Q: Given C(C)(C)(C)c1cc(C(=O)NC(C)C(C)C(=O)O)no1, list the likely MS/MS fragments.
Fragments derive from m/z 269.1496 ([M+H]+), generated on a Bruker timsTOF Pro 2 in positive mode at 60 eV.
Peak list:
**strong [30-100%]** 152.071
**medium [5-30%]** 79.055 96.009
**weak [0-5%]** 70.030 170.082
